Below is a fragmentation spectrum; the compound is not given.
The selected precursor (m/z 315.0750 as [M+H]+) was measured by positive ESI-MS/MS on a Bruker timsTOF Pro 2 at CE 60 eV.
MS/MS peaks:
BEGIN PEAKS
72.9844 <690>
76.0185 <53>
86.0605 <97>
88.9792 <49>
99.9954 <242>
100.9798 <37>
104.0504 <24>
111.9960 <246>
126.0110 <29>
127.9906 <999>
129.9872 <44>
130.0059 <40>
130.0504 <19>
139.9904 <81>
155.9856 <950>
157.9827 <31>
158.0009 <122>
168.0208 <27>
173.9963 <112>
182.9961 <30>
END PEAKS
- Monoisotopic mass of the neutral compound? 314.0669
- Identify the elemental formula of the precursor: C13H16ClN2O5+
- Main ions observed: 155.9856 C6H3ClNO2+, 127.9906 C5H3ClNO+, 111.9960 C5H3ClN+
- Which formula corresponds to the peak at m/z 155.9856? C6H3ClNO2+
- Empirical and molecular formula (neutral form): C13H15ClN2O5
- What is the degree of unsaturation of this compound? 7
- Best-matching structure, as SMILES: CCOc1ncc(C(=O)N2CCOCC2C(=O)O)cc1Cl
